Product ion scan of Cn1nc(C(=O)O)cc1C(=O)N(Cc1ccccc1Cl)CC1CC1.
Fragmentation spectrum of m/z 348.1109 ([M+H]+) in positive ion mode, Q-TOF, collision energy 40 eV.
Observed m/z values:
81.045 3 C4H5N2+
109.040 25 C5H5N2O+
125.016 59 C7H6Cl+
136.052 3
137.036 10
164.046 4 C7H6N3O2+
204.078 4
233.048 7 C12H10ClN2O+
274.038 9 C13H9ClN3O2+
276.054 71 C13H11ClN3O2+
330.101 100 C17H17ClN3O2+
